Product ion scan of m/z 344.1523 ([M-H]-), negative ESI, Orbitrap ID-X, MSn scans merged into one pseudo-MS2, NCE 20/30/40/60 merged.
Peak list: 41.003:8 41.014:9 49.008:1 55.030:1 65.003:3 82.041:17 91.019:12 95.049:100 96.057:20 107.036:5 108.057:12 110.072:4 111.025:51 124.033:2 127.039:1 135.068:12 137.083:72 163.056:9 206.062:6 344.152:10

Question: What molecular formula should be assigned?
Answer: C17H20FN5O2
Question: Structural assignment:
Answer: Cc1nc2n(n1)CCN(C(=O)NC1CCCOc3cc(F)ccc31)C2
